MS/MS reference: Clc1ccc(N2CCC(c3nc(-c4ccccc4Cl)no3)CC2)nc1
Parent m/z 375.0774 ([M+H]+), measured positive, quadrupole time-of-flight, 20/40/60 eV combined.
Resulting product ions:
[141.0218, 100](C6H6ClN2+) [375.0785, 92](C18H17Cl2N4O+) [223.0639, 30](C11H12ClN2O+) [195.0679, 27](C10H12ClN2+) [167.0376, 23](C8H8ClN2+) [111.9955, 19](C5H3ClN+) [193.0532, 17](C10H10ClN2+) [205.0532, 7](C11H10ClN2+) [131.0612, 6](C8H7N2+) [129.0218, 5](C5H6ClN2+) [139.0065, 4](C6H4ClN2+) [138.0110, 4](C7H5ClN+) [179.0377, 4](C9H8ClN2+) [153.0221, 4](C7H6ClN2+) [128.0140, 3](C8H2NO+)
